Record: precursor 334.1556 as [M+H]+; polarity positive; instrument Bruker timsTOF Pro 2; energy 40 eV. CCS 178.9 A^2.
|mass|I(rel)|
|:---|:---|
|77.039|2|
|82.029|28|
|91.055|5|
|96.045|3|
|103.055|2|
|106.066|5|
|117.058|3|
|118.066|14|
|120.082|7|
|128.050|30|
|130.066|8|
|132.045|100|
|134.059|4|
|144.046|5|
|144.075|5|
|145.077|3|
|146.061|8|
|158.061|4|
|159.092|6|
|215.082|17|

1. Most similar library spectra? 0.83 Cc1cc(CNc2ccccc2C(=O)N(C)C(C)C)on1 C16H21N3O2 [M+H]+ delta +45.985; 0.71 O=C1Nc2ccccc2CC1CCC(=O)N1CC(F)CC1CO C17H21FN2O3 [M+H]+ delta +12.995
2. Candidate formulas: C13H24F4NO2P (+0.7 ppm), C20H19N3O2 (+1.8 ppm), C19H24ClNO2 (-3.7 ppm), C14H24ClN3O4 (+8.4 ppm), C11H22F3N3O5 (-8.5 ppm); 47 CHNOPSFCl formulas within 10 ppm
3. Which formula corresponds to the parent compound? C20H19N3O2
4. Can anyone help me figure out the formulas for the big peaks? 215.082 C12H11N2O2+; 146.061 C9H8NO+; 132.045 C8H6NO+; 130.066 C9H8N+; 128.050 C9H6N+; 120.082 C8H10N+; 118.066 C8H8N+; 82.029 C4H4NO+
5. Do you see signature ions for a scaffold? 91.055 = benzyl/tropylium
6. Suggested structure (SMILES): Cc1cc(C(=O)Nc2ccccc2CN2CCc3ccccc32)on1
